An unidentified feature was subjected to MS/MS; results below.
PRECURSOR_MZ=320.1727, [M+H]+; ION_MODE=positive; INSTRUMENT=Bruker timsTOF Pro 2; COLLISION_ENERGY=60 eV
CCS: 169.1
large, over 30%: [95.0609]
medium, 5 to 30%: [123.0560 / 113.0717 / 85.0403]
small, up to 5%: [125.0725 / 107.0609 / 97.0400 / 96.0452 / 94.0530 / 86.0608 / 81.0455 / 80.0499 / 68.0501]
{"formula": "C15H21N5O3", "smiles": "CCn1cc(OC2COCC2NC(=O)Cc2cnn(C)c2)cn1"}
